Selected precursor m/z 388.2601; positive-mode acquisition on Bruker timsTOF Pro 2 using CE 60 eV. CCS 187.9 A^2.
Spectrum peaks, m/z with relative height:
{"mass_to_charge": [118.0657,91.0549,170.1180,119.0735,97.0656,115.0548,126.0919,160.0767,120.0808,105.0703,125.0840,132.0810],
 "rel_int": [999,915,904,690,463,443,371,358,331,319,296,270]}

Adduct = [M+H]+
Precursor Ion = C22H34N3O3+
Fragments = 170.1180 C9H16NO2+, 160.0767 C10H10NO+, 126.0919 C7H12NO+, 119.0735 C8H9N+, 118.0657 C8H8N+, 115.0548 C9H7+, 97.0656 C6H9O+, 91.0549 C7H7+
Diagnostic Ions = 91.0549 = benzyl/tropylium
Formula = C22H33N3O3
Groups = amide, tertiary amine, benzene ring, morpholine, pyrrolidine
Smiles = O=C(CN1CCOC2(CCOCC2)C1)NCc1ccc(CN2CCCC2)cc1
